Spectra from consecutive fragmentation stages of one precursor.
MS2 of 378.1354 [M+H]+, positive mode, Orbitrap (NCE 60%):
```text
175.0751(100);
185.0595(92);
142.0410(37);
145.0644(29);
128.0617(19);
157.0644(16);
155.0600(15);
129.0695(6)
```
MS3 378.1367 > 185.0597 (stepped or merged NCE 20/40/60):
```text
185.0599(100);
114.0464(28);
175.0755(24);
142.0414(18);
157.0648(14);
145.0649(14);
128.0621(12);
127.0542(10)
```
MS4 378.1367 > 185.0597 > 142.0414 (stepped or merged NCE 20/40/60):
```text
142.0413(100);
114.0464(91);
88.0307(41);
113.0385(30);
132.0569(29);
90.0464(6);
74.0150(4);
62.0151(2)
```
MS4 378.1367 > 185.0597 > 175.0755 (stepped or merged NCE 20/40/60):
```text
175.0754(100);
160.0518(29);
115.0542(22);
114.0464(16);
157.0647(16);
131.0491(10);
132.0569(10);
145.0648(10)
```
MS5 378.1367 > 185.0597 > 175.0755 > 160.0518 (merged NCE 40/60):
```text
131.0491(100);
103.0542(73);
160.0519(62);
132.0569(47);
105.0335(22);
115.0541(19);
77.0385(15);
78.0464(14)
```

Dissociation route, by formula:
C20H17FN5O2+ -(C8H8FN5)-> C12H9O2+ -(C2H3O)-> C10H6O+
formula	C20H16FN5O2
smiles	COc1ccc(C(=O)Nc2ccc(F)c(-n3nnnc3C)c2)c2ccccc12
